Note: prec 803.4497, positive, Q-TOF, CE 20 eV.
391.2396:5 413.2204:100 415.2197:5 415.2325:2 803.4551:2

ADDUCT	[2M+Na]+
FORMULA	C25H30N2O2
FRAGMENTS	413.2204 C25H30N2NaO2+
